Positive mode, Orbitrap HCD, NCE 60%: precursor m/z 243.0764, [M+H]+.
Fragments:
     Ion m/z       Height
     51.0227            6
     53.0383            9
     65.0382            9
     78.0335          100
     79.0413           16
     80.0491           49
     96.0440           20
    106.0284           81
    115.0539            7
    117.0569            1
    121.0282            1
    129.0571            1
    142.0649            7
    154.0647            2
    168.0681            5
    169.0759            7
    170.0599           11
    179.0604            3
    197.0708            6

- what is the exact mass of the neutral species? 242.0691
- Formula, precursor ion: C13H11N2O3+
- Assign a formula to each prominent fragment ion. 106.0284 C6H4NO+, 80.0491 C5H6N+, 78.0335 C5H4N+
- What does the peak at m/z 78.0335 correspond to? C5H4N+
- Precursor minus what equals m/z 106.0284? C7H7NO2
- Assigned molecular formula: C13H10N2O3
- RDBE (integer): 10
- Functional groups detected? carboxylic acid, amide, benzene ring, pyridine
- Proposed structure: O=C(O)c1cccc(NC(=O)c2cccnc2)c1
